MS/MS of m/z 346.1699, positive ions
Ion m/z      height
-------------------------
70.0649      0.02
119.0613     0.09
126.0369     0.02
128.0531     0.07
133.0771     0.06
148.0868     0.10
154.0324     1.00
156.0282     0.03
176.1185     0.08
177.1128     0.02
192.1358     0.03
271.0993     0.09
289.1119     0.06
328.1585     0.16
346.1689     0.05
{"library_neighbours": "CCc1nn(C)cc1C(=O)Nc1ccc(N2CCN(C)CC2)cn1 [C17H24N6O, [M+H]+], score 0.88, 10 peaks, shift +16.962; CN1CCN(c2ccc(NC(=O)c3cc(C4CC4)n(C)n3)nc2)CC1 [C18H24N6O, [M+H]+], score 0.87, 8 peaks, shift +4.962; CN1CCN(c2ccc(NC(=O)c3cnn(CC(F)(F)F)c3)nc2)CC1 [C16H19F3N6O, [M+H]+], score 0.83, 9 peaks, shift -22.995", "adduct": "[M+H]+", "candidate_formulas": "C17H23N5OS (+0.8 ppm), C13H28FNO6S (+1.4 ppm), C14H21F2N5O3 (+4.0 ppm); 46 CHNOPSFCl formulas within 10 ppm", "formula": "C17H23N5OS", "smiles": "CC(C)c1nc(C(=O)Nc2ccc(N3CCN(C)CC3)cn2)cs1", "instrument": "Bruker timsTOF Pro 2", "collision_energy": "40 eV", "ccs": "199.5"}
